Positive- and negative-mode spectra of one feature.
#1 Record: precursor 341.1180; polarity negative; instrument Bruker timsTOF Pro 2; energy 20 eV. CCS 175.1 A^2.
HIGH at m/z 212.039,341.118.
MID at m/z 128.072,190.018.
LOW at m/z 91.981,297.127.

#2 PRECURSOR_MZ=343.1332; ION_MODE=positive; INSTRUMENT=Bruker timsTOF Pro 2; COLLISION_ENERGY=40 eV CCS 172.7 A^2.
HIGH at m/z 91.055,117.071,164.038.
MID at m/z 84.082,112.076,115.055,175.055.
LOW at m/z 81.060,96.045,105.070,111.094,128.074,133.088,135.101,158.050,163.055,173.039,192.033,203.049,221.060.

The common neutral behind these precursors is 342.1253 from 341.1180 as [M-H]-, 342.1259 from 343.1332 as [M+H]+.
formula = C15H22N2O5S
fragments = from the [M-H]- precursor, 212.039 C9H10NO3S-; 190.018 C6H8NO4S-; 128.072 C6H10NO2-
smiles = O=C(O)C1CCCN(S(=O)(=O)NCC(O)Cc2ccccc2)C1
